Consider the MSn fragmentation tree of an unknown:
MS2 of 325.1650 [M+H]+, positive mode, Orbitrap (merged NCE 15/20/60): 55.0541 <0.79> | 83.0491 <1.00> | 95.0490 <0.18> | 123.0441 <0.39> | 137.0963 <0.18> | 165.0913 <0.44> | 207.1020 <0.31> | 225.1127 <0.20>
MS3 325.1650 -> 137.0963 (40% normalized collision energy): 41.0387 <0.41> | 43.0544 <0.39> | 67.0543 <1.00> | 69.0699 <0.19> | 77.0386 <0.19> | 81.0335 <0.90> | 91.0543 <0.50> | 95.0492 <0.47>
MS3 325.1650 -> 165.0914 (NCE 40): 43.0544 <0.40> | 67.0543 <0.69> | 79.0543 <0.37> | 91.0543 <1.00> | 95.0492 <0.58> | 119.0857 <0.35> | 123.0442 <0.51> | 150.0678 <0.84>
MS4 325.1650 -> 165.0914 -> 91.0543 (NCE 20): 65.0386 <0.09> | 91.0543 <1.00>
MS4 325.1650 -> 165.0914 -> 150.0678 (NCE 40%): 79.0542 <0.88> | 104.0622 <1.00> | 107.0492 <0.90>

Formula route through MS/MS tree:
C17H25O6+ -(C8H12O5)-> C9H13O+
C17H25O6+ -(C7H12O4)-> C10H13O2+ -(C3H6O2)-> C7H7+
C17H25O6+ -(C7H12O4)-> C10H13O2+ -(CH3)-> C9H10O2+
Based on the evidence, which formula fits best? C17H24O6. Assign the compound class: Monoterpenoids. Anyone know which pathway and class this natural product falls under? Terpenoids; Sesquiterpenoids; Germacrane sesquiterpenoids. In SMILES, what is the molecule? CC=C(C)C(=O)OC1C=C(CO)C(=O)C(OC(C)=O)C1C(C)C.
